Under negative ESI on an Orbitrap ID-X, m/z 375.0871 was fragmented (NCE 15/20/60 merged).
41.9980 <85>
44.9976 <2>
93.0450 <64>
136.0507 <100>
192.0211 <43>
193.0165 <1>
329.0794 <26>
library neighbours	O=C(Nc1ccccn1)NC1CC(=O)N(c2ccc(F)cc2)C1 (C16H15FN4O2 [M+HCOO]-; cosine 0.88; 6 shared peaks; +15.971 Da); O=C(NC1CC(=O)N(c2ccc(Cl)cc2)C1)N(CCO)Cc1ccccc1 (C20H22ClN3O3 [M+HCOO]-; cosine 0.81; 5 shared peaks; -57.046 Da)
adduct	[M+HCOO]-
neutral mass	330.0884
candidate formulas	C11H12F2N6O4 (+0.3 ppm), C16H15ClN4O2 (+1.6 ppm), C11H16Cl2N8 (+4.2 ppm), C14H11F5N4 (-4.5 ppm); 44 CHNOPSFCl formulas within 5 ppm
formula	C16H15ClN4O2
fragments	41.9980 CNO-
diagnostic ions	41.9980 = cyanate
smiles	Clc1ccc(N2CC(NC(=O)Nc3cccnc3)CC2=O)cc1
